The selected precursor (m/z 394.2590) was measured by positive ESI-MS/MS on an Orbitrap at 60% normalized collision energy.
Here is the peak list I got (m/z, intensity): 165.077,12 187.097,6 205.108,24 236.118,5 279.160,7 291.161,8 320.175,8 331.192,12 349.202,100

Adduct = [M+H]+
Neutral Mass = 393.2529
Precursor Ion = C23H32N5O+
Fragments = 349.202 C21H25N4O+; 331.192 C21H23N4+; 291.161 C18H19N4+; 205.108 C10H13N4O+; 165.077 C7H9N4O+
Neutral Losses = C2H7N (dimethylamine or ethylamine) to 349.202
Formula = C23H31N5O
Rdbe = 11
Groups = alcohol; tertiary amine; aniline nitrogen; benzene ring; pyrrolidine; pyrimidine
Smiles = CN(C)CC1CC(O)CN1c1cc(N2CCC(=Cc3ccccc3)CC2)ncn1
